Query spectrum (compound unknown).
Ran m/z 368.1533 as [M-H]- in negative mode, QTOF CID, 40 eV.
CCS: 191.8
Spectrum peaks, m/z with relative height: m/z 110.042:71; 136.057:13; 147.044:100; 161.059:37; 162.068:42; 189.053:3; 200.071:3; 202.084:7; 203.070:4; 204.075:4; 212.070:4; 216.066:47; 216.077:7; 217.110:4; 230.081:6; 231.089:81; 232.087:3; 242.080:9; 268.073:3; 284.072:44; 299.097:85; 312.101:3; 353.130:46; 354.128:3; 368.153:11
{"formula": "C19H20FN5O2", "smiles": "Cc1cc(C(=O)N2CCN(c3ccc(F)cc3)CC2)c2c(=O)[nH]n(C)c2n1"}
